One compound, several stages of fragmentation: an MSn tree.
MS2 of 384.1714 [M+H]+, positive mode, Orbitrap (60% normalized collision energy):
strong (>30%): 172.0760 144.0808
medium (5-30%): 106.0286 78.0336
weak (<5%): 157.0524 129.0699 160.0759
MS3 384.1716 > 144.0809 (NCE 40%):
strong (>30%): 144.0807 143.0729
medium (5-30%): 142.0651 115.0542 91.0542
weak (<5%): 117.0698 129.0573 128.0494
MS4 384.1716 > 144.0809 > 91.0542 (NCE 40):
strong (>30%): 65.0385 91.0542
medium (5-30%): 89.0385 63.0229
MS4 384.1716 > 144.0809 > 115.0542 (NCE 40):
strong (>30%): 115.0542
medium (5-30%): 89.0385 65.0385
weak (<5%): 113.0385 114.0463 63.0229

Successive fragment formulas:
C24H22N3O2+ -(C14H12N2O2)-> C10H10N+ -(C3H3N)-> C7H7+
C24H22N3O2+ -(C14H12N2O2)-> C10H10N+ -(CH3N)-> C9H7+
{"formula": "C24H21N3O2", "smiles": "Cc1ccccc1N(Cc1cc2cccc(C)c2[nH]c1=O)C(=O)c1cccnc1"}
